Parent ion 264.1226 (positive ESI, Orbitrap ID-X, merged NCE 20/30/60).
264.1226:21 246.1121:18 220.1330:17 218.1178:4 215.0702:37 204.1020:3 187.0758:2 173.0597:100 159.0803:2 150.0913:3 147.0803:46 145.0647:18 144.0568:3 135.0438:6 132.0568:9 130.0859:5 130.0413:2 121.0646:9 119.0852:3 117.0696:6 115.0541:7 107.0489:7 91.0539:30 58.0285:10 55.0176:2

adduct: [M+H]+
neutral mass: 263.1158
candidate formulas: C12H19F2NOS (-0.8 ppm), C14H17NO4 (-1.7 ppm), C8H18N5O3P (+2.3 ppm), C7H14FN7O3 (+4.2 ppm); 8 CHNOPSFCl formulas within 5 ppm
formula: C14H17NO4
precursor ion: C14H18NO4+
rdbe: 7
smiles: c1(OC)ccc(C2C(C(=O)O)CCC(=O)N2C)cc1
